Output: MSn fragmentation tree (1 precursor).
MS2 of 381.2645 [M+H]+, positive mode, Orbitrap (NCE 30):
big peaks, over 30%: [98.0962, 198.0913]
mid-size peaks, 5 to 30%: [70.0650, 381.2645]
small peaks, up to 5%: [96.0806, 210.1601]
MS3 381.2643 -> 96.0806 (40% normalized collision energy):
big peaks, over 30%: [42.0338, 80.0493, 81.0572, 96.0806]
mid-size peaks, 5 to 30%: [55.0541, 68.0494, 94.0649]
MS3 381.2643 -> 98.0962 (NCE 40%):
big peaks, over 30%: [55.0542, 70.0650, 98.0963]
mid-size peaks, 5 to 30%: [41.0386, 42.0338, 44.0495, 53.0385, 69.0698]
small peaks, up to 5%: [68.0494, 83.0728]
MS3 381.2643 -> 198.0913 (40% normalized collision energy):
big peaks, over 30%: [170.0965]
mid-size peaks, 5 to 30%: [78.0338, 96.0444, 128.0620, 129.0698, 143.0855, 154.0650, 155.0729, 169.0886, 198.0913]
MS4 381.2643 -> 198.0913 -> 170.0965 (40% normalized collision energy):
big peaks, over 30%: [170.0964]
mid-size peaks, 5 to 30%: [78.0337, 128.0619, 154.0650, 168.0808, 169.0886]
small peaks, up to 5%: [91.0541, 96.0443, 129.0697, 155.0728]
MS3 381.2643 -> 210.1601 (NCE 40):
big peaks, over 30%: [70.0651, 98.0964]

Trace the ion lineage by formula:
C23H33N4O+ -(C17H23N3O)-> C6H10N+
C23H33N4O+ -(C17H21N3O)-> C6H12N+
C23H33N4O+ -(C10H21N3)-> C13H12NO+ -(CO)-> C12H12N+
C23H33N4O+ -(C12H13N)-> C11H20N3O+
Formula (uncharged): C23H32N4O
Identify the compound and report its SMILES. Cc1ccc(-c2cc(C(=O)N3CCN(C4CCN(C)CC4)CC3)n(C)c2)cc1
Molecule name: 1-[1-METHYL-4-(4-METHYLPHENYL)-1H-PYRROLE-2-CARBONYL]-4-(1-METHYLPIPERIDIN-4-YL)PIPERAZINE
